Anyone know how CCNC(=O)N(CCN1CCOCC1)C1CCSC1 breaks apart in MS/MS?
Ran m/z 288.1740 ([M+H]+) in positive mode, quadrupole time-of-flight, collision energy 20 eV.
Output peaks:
**big peaks [> 30 %]** 201.106	217.137
**mid-size peaks [5–30 %]** 114.092	130.069	288.174
**small peaks [≤ 5 %]** 87.027
Ion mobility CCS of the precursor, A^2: 168.0
